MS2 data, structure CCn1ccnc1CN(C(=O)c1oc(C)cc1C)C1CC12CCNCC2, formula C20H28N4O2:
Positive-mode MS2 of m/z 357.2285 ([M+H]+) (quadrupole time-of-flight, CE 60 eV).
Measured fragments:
<peaks>
{67.0546, 5} C5H7+
{77.0390, 2} C6H5+
{81.0450, 65} C4H5N2+
{109.0765, 83} C6H9N2+
{123.0446, 100} C7H7O2+
</peaks>
CCS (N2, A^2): 185.3
